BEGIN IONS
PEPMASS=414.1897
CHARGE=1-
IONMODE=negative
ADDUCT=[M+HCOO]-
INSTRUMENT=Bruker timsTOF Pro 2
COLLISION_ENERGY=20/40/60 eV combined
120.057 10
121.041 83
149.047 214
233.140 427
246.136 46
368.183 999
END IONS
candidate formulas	C20H26F3NO2 (-0.2 ppm), C18H23N7O2 (+0.5 ppm), C19H32NO2PS (+6.4 ppm), C13H29FN5O4P (-7.1 ppm); 49 CHNOPSFCl formulas within 10 ppm
formula	C18H23N7O2
fragments	368.183 C18H22N7O2-; 233.140 C12H17N4O-; 149.047 C6H5N4O-
neutral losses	CH2O2 (formic acid from the adduct) to 368.183
rdbe	11
smiles	Cn1cc(-c2nc(C3CCCCCN3C(=O)CCc3c[nH]cn3)no2)cn1
